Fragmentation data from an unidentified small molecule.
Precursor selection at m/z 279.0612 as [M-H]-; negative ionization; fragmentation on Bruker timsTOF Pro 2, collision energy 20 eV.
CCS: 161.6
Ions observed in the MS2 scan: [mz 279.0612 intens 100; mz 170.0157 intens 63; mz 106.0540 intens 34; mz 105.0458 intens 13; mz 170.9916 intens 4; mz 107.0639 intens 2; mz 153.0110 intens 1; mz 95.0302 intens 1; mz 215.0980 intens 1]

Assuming [M-H]-, what neutral mass results? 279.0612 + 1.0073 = 280.0685 Da.
Q: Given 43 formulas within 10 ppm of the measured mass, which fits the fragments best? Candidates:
C13H13FN2O2S +1.1 ppm, 100%
C11H15F2O4P +3.1 ppm, 99%
C10H11F3N2O4 +4.9 ppm, 99%
C8H16N4O3S2 +7.5 ppm, 100%
Coverage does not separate C13H13FN2O2S from C8H16N4O3S2; the formula is C13H13FN2O2S (+1.1 ppm, RDBE 8).
MS2 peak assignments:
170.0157 C6H6N2O2S-, loss of C7H6F
106.0540 C6H6N2-, loss of C7H6FO2S
105.0458 C6H5N2-, loss of C7H7FO2S
Thus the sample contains 1-(4-fluorophenyl)-N-(4-methylpyridin-2-yl)methanesulfonamide (C13H13FN2O2S), drawn as Cc1ccnc(NS(=O)(=O)Cc2ccc(F)cc2)c1.
